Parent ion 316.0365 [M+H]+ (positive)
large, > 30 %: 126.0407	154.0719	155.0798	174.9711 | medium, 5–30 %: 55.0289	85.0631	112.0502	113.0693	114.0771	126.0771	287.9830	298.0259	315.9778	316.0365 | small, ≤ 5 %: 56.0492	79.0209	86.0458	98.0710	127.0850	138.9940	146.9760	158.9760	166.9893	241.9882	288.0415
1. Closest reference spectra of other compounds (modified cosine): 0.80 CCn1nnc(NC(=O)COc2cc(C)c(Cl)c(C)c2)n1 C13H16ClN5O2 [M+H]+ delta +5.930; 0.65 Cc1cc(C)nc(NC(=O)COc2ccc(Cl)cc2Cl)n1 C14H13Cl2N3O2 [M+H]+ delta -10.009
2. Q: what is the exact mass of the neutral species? 315.0290
3. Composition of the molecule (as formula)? C11H11Cl2N5O2
4. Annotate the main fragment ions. 174.9711 C7H5Cl2O+; 155.0798 C5H9N5O+; 154.0719 C5H8N5O+
5. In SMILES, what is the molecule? CCn1nnc(NC(=O)COc2ccc(Cl)cc2Cl)n1
6. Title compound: 2-(2,4-dichlorophenoxy)-N-(2-ethyl-2H-tetrazol-5-yl)acetamide
7. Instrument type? Orbitrap ID-X
8. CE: 30% (normalized)
